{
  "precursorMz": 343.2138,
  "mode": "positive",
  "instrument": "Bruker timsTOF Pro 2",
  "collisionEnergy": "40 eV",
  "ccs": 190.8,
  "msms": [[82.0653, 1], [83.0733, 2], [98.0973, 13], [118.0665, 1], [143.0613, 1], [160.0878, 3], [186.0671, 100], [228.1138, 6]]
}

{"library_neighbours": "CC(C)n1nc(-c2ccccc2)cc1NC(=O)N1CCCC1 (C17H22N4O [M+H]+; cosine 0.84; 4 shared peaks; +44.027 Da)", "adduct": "[M+H]+", "formula": "C19H26N4O2", "precursor_ion": "C19H27N4O2+", "fragments": "228.1138 C13H14N3O+; 186.0671 C10H8N3O+; 98.0973 C6H12N+", "smiles": "C1CC1C(O)CN(C)C(=O)Nc1cc(-c2ccccc2)nn1C(C)C", "name": "3-(2-cyclopropyl-2-hydroxyethyl)-3-methyl-1-[3-phenyl-1-(propan-2-yl)-1H-pyrazol-5-yl]urea"}
